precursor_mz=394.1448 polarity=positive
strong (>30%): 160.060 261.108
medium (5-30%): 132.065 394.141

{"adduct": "[M+H]+", "formula": "C14H23N3O10", "fragments": "261.108 C10H17N2O6+, 160.060 C6H10NO4+, 132.065 C5H10NO3+", "rdbe": "5", "class": "Organic acids and derivatives > Carboxylic acids and derivatives > Pentacarboxylic acids and derivatives", "smiles": "O=C(O)CN(CCN(CC(=O)O)CC(=O)O)CCN(CC(=O)O)CC(=O)O", "name": "Pentetic acid", "instrument": "Orbitrap ID-X", "collision_energy": "NCE 20%"}
